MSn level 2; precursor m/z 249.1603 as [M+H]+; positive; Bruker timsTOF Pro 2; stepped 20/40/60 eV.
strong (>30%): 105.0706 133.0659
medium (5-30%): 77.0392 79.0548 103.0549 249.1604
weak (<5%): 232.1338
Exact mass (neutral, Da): 248.1525
So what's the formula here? C14H20N2O2
Resolved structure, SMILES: Cc1ccc(C)c(C(=O)N2CCOC(CN)C2)c1
Compound: 1-[4-(2,5-dimethylbenzoyl)morpholin-2-yl]methanamine
